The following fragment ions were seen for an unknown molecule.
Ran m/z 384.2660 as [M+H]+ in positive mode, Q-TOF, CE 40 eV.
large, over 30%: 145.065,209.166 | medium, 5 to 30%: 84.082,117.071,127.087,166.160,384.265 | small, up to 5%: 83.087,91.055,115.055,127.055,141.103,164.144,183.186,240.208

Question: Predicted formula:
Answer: C23H33N3O2
Question: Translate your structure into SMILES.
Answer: CC(c1cc2ccccc2o1)N(C)C(=O)NC1CCN(C2CCCCC2)CC1
